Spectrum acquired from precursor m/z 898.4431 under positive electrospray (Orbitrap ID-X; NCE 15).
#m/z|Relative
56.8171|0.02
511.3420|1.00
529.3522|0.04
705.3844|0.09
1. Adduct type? [M+NH4]+
2. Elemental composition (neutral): C44H64O18
3. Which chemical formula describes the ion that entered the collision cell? C44H68NO18+
4. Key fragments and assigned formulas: 705.3844 C38H57O12+, 529.3522 C32H49O6+, 511.3420 C32H47O5+
5. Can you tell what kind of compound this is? Lipids and lipid-like molecules > Prenol lipids > Terpene glycosides
6. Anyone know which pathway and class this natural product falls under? Terpenoids; Triterpenoids; Oleanane triterpenoids
7. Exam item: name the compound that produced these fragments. 22-Acetoxyglycyrrhizin
8. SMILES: C12(C)CCC(OC3OC(C(=O)O)C(O)C(O)C3OC3OC(C(=O)O)C(O)C(O)C3O)C(C)(C)C1CCC1(C)C2C(=O)C=C2C3CC(C)(C(=O)O)CC(OC(C)=O)C3(C)CCC21C
